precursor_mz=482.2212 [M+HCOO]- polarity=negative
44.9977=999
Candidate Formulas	C24H28FN5O2 (+0.7 ppm), C19H31F4N5S (-1.4 ppm), C19H29ClFN9 (+2.6 ppm), C21H34F3NO3S (+4.2 ppm), C24H37ClNO2P (-4.7 ppm); 51 CHNOPSFCl formulas within 5 ppm
Formula	C24H28FN5O2
Smiles	c1(C)cc(C)nc(-n2nc(C)c(CC(=O)NC3(c4ccc(F)cc4)CCOCC3)c2C)n1
Instrument	Orbitrap ID-X
Collision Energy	NCE 60%
